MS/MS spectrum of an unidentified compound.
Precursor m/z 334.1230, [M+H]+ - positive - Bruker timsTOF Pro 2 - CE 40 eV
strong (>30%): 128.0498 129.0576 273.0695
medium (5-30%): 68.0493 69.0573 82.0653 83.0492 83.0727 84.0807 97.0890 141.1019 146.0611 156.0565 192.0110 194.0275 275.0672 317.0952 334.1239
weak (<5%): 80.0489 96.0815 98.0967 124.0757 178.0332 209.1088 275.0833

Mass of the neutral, [M+H]+ basis: 334.1230 - 1.0073 = 333.1157 Da
Formula: C16H19N3O3S, +3.0 ppm, RDBE 9 (one of 68 candidates at 10 ppm).
Subformula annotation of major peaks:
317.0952 C16H17N2O3S+, loss of ammonia (H3N)
273.0695 C14H13N2O2S+, loss of C2H7NO
129.0576 C9H7N+, loss of C7H13N2O3S
128.0498 C9H6N+, loss of C7H14N2O3S
82.0653 C5H8N+, loss of C11H12N2O3S
Assign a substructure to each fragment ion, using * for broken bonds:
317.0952 *C(=O)CC1CCN(S(=O)(=O)c2cccc3ccncc23)CC1
273.0695 *C1CCN(S(=O)(=O)c2cccc3ccncc23)CC1
129.0576 *c1cccc2ccncc12
128.0498 *c1cccc2ccncc12
Record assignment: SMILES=NC(=O)CC1CCN(S(=O)(=O)c2cccc3ccncc23)CC1; formula=C16H19N3O3S
